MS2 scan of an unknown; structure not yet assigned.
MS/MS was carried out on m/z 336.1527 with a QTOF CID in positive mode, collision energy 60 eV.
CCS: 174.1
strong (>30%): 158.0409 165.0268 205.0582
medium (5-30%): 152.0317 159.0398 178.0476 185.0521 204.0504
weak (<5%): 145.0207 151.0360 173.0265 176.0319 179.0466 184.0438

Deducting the [M+H]+ adduct from the precursor gives 336.1527 - 1.0073 = 335.1454 Da.
Formula: C17H19F2N3O2, +2.7 ppm, RDBE 9 (one of 45 candidates at 10 ppm).
Peak-by-peak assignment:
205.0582 C11H7F2N2+, loss of C6H13NO2
204.0504 C11H6F2N2+, loss of C6H14NO2
178.0476 C10H6F2N+, loss of C7H14N2O2
165.0268 C8H3F2N2+, loss of C9H17NO2
152.0317 C8H4F2N+, loss of C9H16N2O2
Parts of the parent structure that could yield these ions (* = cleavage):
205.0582 *C1CC(*)N(c2c(F)cc(C#N)cc2F)C1
204.0504 *C1CC(*)N(c2c(F)cc(C#N)cc2F)C1
165.0268 *CN(*)c1c(F)cc(C#N)cc1F
Verdict: 3,5-difluoro-4-[(2S,4S)-4-methoxy-2-(pyrrolidine-1-carbonyl)pyrrolidin-1-yl]benzonitrile, formula C17H19F2N3O2, SMILES COC1CC(C(=O)N2CCCC2)N(c2c(F)cc(C#N)cc2F)C1.
